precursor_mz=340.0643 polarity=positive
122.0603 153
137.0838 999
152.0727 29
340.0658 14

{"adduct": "[M+H]+", "candidate_formulas": "C15H14FNO5S (-1.9 ppm), C9H13F4NO8 (-2.1 ppm), C11H15F6NS2 (+5.9 ppm), C8H12ClF2N9S (-6.7 ppm); 99 CHNOPSFCl formulas within 10 ppm", "formula": "C15H14FNO5S", "fragments": "137.0838 C8H11NO+; 122.0603 C7H8NO+", "groups": "carboxylic acid, phenol, aniline nitrogen, sulfonamide, benzene ring, aryl fluoride", "smiles": "CCN(c1cccc(O)c1)S(=O)(=O)c1cc(F)cc(C(=O)O)c1", "instrument": "Bruker timsTOF Pro 2", "collision_energy": "20 eV", "ccs": "170.9"}
